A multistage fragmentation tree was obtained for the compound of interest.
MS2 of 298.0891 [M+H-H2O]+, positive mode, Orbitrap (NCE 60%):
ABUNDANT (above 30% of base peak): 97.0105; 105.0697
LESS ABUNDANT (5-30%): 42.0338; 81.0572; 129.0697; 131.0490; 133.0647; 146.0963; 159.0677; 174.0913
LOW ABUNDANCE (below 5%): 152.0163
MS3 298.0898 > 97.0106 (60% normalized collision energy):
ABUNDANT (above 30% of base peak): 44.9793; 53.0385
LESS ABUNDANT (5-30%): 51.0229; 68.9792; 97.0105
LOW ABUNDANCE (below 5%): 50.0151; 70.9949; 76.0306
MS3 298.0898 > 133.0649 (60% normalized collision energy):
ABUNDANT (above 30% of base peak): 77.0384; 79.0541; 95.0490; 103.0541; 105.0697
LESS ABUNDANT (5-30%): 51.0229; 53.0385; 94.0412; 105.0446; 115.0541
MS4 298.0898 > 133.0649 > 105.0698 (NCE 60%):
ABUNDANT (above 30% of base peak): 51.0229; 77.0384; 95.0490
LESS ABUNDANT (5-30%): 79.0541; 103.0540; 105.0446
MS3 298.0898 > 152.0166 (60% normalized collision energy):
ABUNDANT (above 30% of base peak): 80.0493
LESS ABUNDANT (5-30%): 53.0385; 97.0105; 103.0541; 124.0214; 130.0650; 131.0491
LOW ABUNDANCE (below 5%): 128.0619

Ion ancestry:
C17H16NO2S+ -(C12H11NO2)-> C5H5S+
C17H16NO2S+ -(C8H7NOS)-> C9H9O+ -(CO)-> C8H9+
C17H16NO2S+ -(C10H10O)-> C7H6NOS+
{"formula": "C17H17NO3S", "smiles": "CC(O)(CNC(=O)Cc1ccsc1)c1cc2ccccc2o1"}
